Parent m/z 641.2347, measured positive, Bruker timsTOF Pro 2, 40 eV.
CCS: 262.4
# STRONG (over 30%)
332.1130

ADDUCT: [2M+Na]+
NEUTRAL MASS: 309.1226
FORMULA: C16H15N5O2
PRECURSOR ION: C32H30N10NaO4+
